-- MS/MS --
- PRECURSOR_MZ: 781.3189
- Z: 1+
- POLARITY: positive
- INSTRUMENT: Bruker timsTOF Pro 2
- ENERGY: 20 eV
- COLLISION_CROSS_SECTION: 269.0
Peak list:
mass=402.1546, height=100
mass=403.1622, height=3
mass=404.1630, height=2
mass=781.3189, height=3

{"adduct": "[2M+Na]+", "neutral_mass": "379.1644", "formula": "C20H21N5O3", "precursor_ion": "C40H42N10NaO6+", "fragments": "402.1546 C20H21N5NaO3+"}
